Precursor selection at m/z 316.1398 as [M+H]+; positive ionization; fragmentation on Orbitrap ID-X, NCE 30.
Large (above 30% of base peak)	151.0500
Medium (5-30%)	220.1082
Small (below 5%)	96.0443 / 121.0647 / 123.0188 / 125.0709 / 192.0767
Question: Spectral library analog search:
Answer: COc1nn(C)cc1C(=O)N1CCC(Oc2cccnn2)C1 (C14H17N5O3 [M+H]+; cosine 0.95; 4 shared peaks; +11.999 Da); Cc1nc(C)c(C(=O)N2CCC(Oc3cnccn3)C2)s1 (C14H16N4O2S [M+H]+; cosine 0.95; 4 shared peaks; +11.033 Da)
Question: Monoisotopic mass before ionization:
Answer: 315.1331
Question: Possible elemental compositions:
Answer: C11H21F3N3O2P (+0.6 ppm), C15H17N5O3 (-2.0 ppm), C8H23ClN7O2P (-4.5 ppm); 18 CHNOPSFCl formulas within 5 ppm
Question: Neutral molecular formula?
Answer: C15H17N5O3
Question: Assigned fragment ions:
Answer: 220.1082 C11H14N3O2+; 151.0500 C7H7N2O2+; 123.0188 C5H3N2O2+
Question: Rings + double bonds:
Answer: 10
Question: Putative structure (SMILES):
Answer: O=C(c1cnn2c1OCCC2)N1CCC(Oc2cccnn2)C1
